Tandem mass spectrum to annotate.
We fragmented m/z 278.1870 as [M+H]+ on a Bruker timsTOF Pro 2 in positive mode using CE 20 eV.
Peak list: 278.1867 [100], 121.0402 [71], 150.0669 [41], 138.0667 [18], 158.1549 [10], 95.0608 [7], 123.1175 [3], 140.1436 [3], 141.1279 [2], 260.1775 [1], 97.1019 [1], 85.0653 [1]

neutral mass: 277.1790
fragments: 158.1549 C9H20NO+; 150.0669 C7H8N3O+; 138.0667 C6H8N3O+; 121.0402 C6H5N2O+; 95.0608 C5H7N2+
formula: C15H23N3O2
groups: urea; pyridine
smiles: CC(C)(C)C1OCCC1CNC(=O)Nc1cccnc1
